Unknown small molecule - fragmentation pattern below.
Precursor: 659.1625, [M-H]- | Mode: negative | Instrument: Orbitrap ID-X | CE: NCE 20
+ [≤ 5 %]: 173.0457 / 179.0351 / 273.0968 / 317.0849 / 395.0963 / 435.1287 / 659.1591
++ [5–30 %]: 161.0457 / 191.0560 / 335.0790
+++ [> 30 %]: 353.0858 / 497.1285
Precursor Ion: C31H31O16-
Fragments: 497.1285 C22H25O13-; 435.1287 C21H23O10-; 191.0560 C7H11O6-; 173.0457 C7H9O5-; 161.0457 C6H9O5-
Formula: C31H32O16
Class: Organic acids and derivatives > Carboxylic acids and derivatives > Pentacarboxylic acids and derivatives
Groups: carboxylic acid, ester, phenol, alcohol, benzene ring
Smiles: CC(O)(CC(=O)O)CC(=O)OC1C(OC(=O)C=Cc2ccc(O)c(O)c2)CC(O)(C(=O)O)CC1OC(=O)C=Cc1ccc(O)c(O)c1
